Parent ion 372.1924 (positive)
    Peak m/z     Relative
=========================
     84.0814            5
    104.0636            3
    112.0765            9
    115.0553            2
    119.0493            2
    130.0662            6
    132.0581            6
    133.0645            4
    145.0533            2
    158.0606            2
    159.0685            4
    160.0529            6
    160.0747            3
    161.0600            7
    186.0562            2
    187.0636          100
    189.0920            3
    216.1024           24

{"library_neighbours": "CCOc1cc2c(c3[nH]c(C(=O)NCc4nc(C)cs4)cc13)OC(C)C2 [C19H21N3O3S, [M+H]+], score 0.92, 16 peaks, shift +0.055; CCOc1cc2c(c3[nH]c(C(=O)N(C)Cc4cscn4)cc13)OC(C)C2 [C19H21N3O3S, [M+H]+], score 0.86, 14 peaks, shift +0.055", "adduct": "[M+H]+", "formula": "C20H25N3O4", "fragments": "216.1024 C13H14NO2+; 187.0636 C11H9NO2+; 112.0765 C6H10NO+", "smiles": "CCOc1cc2c(c3[nH]c(C(=O)N4CCC(C(N)=O)CC4)cc13)OC(C)C2", "instrument": "Bruker timsTOF Pro 2", "collision_energy": "60 eV", "ccs": "196.0"}
